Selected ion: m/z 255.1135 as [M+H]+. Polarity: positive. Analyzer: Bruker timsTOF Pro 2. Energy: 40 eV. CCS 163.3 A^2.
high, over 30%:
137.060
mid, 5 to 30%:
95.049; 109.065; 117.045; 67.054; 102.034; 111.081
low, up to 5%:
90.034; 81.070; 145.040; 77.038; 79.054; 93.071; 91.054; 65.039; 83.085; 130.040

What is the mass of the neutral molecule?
254.1055
Precursor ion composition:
C15H15N2O2+
Write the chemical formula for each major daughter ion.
137.060 C8H9O2+, 117.045 C7H5N2+, 109.065 C7H9O+, 95.049 C6H7O+, 67.054 C5H7+
Deduce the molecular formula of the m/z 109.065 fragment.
C7H9O+
Anyone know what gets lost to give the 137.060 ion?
C7H6N2
Which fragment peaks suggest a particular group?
77.038 = phenyl
Molecular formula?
C15H14N2O2
Rings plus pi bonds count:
10
Substructures:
amide, nitrile, benzene ring, furan
Any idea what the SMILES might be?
Cc1oc(C)c(C(=O)Nc2cccc(C#N)c2)c1C
